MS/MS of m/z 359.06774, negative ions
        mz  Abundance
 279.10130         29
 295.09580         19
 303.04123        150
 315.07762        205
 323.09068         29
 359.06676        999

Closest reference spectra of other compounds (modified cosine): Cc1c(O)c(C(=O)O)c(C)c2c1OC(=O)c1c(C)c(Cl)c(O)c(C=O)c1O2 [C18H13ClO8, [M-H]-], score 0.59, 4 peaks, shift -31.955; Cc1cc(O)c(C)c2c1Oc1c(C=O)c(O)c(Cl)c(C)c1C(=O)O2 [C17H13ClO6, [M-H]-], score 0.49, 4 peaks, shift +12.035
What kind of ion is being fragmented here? [M-H]-
Candidate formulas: C9H16F3N6O2PS (+1.4 ppm), C12H16N4O7S (+2.9 ppm), C19H17ClO5 (-4.0 ppm), C10H19ClFN4O5P (-4.3 ppm), C12H16F4N2O4S (-4.7 ppm); 72 CHNOPSFCl formulas within 5 ppm
Neutral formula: C19H17ClO5
PRECURSOR_FORMULA: C19H16ClO5-
Losses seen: CO2 (carbon dioxide) to 315.07762
Assign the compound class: Phenylpropanoids and polyketides / Depsides and depsidones
Biosynthetic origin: Polyketides > Aromatic polyketides
Annotated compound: 2-Chlorounguinol
Any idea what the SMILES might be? CC=C(C)c1cc(O)c(C)c2c1Oc1cc(O)c(Cl)c(C)c1C(=O)O2
Has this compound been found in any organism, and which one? Aspergillus unguis
Which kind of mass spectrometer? Orbitrap ID-X
CE: NCE 20
